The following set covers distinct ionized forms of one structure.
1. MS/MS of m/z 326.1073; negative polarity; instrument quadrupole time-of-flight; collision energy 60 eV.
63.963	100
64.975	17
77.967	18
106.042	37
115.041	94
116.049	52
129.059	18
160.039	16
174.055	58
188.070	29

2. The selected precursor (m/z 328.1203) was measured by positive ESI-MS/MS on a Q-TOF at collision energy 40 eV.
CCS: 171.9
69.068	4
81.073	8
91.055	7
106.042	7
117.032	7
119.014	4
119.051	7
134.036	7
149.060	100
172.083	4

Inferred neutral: 327.1146 from 326.1073 as [M-H]-; 327.1130 from 328.1203 as [M+H]+
1. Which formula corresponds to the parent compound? C15H21NO5S
2. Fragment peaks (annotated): from the [M+H]+ precursor, 149.060 C9H9O2+, 134.036 C8H6O2+, 117.032 C8H5O+, 106.042 C7H6O+, 91.055 C7H7+
3. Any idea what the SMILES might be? COC(=O)c1cccc(S(=O)(=O)NC2CCOC(C)C2)c1C
